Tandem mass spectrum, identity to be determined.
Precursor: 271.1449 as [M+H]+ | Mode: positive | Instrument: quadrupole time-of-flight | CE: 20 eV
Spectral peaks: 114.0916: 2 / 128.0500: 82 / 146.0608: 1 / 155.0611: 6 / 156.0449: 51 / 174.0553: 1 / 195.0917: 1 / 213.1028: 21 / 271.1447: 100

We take [M+H]+, so the intact neutral weighs 271.1449 - 1.0073 = 270.1376 Da.
Within 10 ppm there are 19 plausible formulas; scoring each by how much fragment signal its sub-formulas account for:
C8H20ClFN6O +1.9 ppm, 46%
C7H20FN6O2P +2.5 ppm, 100%
C16H18N2O2 +2.9 ppm, 100%
C8H22N4O4S +5.4 ppm, 50%
C9H15FN8O +8.7 ppm, 50%
Tied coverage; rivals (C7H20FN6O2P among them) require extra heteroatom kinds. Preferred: C16H18N2O2, +2.9 ppm, RDBE 9.
Subformula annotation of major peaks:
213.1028 C13H13N2O+, loss of C3H6O
156.0449 C10H6NO+, loss of C6H13NO
155.0611 C10H7N2+, loss of C6H12O2
128.0500 C9H6N+, loss of C7H13NO2
Explained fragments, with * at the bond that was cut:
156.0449 *C(=O)c1nccc2ccccc12
128.0500 *c1nccc2ccccc12
Confirmed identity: 1-(3,5-dimethylmorpholine-4-carbonyl)isoquinoline, C16H18N2O2, CC1COCC(C)N1C(=O)c1nccc2ccccc12
